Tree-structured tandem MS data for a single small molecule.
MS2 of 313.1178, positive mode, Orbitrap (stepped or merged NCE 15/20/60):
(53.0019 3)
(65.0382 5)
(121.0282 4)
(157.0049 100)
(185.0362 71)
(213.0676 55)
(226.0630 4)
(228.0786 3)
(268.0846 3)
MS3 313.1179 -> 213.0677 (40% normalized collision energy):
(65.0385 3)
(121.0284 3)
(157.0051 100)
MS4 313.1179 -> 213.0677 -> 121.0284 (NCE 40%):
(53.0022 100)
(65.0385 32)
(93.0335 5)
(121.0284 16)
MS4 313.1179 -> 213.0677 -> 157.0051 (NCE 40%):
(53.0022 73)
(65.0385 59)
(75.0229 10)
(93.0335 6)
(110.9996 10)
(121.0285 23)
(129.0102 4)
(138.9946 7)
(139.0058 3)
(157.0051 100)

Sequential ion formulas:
C12H18ClN6O2+ -(CH4N6)-> C11H14ClO2+ -(C4H8)-> C7H6ClO2+
What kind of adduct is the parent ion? [M+H]+. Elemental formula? C12H17ClN6O2. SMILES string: CCOc1cc(CNn2nnnc2N)cc(Cl)c1OCC.
